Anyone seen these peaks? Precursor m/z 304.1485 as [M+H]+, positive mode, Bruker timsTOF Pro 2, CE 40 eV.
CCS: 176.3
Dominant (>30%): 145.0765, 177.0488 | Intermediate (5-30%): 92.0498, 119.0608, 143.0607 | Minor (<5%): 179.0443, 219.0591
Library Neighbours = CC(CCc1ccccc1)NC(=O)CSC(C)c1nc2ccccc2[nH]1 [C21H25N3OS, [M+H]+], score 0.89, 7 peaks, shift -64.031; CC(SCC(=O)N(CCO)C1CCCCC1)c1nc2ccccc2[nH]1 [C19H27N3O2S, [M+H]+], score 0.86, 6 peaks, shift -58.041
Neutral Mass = 303.1405
Formula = C16H21N3OS
Smiles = CC(SCC(=O)NC1CCCC1)c1nc2ccccc2[nH]1
